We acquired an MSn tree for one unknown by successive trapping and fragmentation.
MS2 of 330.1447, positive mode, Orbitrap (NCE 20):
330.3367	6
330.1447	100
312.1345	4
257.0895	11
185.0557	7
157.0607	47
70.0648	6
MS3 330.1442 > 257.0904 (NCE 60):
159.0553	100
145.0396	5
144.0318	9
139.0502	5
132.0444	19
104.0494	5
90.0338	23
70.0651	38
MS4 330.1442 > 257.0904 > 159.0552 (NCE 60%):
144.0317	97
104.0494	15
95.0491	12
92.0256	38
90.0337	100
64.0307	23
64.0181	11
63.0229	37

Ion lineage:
C17H20N3O4+ -(C3H7NO)-> C14H13N2O3+
Question: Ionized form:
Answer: [M+H]+
Question: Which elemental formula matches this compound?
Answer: C17H19N3O4
Question: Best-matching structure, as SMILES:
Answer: c1(OC)cc(OC)nc(C(=O)N2CC(CC)Oc3ccccc32)n1
